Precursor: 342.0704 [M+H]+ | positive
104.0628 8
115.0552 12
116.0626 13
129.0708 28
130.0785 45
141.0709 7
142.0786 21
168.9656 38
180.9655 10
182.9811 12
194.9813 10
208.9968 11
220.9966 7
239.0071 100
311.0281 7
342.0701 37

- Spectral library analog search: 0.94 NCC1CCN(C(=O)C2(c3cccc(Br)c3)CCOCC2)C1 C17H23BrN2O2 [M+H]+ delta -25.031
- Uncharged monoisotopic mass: 341.0627
- Formula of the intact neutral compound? C15H20BrNO3
- Annotated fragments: 239.0071 C11H12BrO+, 168.9656 C7H6Br+, 142.0786 C11H10+, 130.0785 C10H10+, 129.0708 C10H9+
- Enter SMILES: N(C)(CCO)C(=O)C1(c2cccc(Br)c2)CCOCC1
- MS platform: Bruker timsTOF Pro 2
- Energy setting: 20/40/60 eV combined
- Collision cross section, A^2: 166.6
